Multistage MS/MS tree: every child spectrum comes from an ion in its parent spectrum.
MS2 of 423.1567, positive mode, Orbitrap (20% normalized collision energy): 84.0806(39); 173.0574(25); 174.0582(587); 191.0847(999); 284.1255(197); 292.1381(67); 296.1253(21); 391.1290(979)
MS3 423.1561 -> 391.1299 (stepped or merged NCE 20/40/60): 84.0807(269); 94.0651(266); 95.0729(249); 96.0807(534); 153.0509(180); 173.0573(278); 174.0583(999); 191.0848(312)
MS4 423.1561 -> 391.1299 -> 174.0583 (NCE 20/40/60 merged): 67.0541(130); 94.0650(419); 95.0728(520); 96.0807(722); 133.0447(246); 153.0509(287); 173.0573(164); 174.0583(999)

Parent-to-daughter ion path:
C18H26F3N2O4S+ -(CH4O)-> C17H22F3N2O3S+ -(C10H10F3NO)-> C7H12NO2S+
adduct: [M+H]+
formula: C18H25F3N2O4S
smiles: COC1(CNC(=O)CCc2ccc(C(F)(F)F)cc2)CCN(S(C)(=O)=O)CC1
